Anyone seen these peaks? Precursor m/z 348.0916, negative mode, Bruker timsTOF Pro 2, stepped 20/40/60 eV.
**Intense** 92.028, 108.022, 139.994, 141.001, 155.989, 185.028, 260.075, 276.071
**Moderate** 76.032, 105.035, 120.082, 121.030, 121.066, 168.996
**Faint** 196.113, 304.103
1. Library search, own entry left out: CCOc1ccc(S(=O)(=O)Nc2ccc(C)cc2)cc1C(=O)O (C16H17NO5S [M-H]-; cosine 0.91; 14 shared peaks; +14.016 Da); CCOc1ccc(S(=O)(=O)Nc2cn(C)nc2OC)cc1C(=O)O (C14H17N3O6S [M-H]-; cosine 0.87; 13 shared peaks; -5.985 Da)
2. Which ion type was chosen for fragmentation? [M-H]-
3. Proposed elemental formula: C17H19NO5S
4. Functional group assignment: carboxylic acid, aniline nitrogen, sulfonamide, benzene ring
5. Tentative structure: CCOc1ccc(S(=O)(=O)N(C)c2ccc(C)cc2)cc1C(=O)O
